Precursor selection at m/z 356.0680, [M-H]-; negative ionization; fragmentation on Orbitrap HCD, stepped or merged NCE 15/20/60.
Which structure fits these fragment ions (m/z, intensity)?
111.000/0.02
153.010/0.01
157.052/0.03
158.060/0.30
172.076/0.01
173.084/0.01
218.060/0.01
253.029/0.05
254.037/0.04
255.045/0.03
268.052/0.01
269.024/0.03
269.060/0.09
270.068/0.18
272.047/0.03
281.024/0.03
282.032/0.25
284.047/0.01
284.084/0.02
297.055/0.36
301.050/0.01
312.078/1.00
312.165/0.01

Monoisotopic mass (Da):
357.0768
Note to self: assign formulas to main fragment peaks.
312.078 C18H15ClNO2-, 297.055 C17H12ClNO2-, 282.032 C16H9ClNO2-, 270.068 C16H13ClNO-, 158.060 C10H8NO-
Formula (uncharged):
C19H16ClNO4
double_bond_equivalents:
12
Classification:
Indoles and derivatives / Benzoylindoles
Natural-product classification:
Alkaloids > Tryptophan alkaloids
Which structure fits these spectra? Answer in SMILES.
Clc1ccc(C(=O)n2c(C)c(CC(=O)O)c3cc(OC)ccc32)cc1
Assigned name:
indomethacin
Where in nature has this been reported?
Penicillium purpurogenum, Penicillium chrysogenum
